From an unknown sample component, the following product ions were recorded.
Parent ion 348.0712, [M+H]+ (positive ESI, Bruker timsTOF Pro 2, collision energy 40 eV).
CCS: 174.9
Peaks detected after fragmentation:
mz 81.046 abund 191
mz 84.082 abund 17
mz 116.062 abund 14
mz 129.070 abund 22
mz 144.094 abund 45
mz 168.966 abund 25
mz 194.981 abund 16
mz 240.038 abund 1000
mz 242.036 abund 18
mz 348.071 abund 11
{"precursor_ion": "C16H19BrN3O+", "formula": "C16H18BrN3O", "rdbe": "9", "groups": "amide, benzene ring, piperidine, pyrazole, aryl bromide", "smiles": "C1CC(c2ccccc2Br)CCN1C(=O)Cc1ccn[nH]1"}
